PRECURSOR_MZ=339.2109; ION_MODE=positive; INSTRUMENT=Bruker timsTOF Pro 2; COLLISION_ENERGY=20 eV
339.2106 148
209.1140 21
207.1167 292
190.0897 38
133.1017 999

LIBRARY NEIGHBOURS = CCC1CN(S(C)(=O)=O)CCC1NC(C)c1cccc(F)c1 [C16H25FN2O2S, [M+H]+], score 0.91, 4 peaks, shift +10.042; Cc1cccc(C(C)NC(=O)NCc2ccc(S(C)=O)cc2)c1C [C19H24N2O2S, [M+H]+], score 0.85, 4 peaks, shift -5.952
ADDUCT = [M+H]+
FORMULA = C18H30N2O2S
SMILES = Cc1ccc(C(C)NC2CCN(CCS(C)(=O)=O)CC2)c(C)c1
NAME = N-[1-(2,4-dimethylphenyl)ethyl]-1-(2-methanesulfonylethyl)piperidin-4-amine
